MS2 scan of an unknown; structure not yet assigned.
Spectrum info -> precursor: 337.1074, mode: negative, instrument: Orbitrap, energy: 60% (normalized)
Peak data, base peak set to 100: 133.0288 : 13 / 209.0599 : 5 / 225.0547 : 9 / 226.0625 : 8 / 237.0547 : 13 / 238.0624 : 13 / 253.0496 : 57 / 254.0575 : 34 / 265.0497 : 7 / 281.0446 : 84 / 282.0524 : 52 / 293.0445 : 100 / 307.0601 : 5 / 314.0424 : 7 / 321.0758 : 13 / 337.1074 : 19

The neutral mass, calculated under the [M-H]- assumption, is 337.1074 + 1.0073 = 338.1147 Da.
5 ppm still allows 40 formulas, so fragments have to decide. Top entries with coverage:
C12H22N2O7S -0.3 ppm, 95%
C18H20F2O2S -1.6 ppm, 98%
C20H18O5 -2.2 ppm, 98%
C13H18N6O3S -4.2 ppm, 98%
Fragment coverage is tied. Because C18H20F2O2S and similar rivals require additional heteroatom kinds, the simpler C20H18O5 is chosen (-2.2 ppm; RDBE 12).
Working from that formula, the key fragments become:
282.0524 C16H10O5-, loss of C4H7
281.0446 C16H9O5-, loss of butene (C4H8)
254.0575 C15H10O4-, loss of C5H7O
253.0496 C15H9O4-, loss of C5H8O
238.0624 C15H10O3-, loss of C5H7O2
State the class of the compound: Phenylpropanoids and polyketides / Isoflavonoids
Taxonomic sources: Lupinus albus, Erythrina suberosa, Erythrina variegata, Maclura cochinchinensis, among others
The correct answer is Wighteone, C20H18O5, SMILES CC(C)=CCc1c(O)cc2occ(-c3ccc(O)cc3)c(=O)c2c1O.
